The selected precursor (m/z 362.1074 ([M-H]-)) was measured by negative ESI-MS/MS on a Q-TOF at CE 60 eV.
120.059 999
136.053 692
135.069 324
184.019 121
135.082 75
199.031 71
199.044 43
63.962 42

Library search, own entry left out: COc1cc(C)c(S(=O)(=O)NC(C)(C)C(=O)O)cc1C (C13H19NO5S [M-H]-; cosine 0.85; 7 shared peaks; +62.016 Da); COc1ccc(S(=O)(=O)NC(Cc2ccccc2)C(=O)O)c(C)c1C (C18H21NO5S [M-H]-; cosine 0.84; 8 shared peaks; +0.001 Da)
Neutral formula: C18H21NO5S
Assign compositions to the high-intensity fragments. 199.044 C9H11O3S-, 199.031 C8H9NO3S-, 135.082 C9H11O-, 135.069 C8H9NO-, 120.059 C8H8O-
Identify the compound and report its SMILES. COc1c(C)cc(S(=O)(=O)NC(Cc2ccccc2)C(=O)O)cc1C
